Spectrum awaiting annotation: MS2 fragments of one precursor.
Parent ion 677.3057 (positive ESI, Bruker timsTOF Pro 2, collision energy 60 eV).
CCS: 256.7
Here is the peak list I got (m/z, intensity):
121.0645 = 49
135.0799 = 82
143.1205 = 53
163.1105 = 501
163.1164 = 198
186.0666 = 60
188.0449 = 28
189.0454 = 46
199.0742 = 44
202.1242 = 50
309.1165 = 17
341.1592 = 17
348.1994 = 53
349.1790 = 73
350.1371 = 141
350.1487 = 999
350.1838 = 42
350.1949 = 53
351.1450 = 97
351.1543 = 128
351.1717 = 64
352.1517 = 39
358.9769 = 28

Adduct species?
[2M+Na]+
MolecularFormula:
C18H21N3O3
Which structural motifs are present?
amide, methoxy, benzene ring, pyridine
Please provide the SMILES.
c1(C(=O)NC(c2ccc(OC)cc2)C(C)C)ccc(C(N)=O)cn1
